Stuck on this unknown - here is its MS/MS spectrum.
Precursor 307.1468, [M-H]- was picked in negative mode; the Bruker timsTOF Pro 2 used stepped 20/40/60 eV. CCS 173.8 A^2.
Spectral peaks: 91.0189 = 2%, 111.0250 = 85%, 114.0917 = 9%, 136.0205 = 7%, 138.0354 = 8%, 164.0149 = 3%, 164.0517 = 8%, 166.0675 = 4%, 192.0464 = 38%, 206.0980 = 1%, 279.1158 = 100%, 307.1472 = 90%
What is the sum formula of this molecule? C16H21FN2O3
SMILES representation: CC1CN(C(=O)NC2CCOc3ccc(F)cc32)C(C)CO1
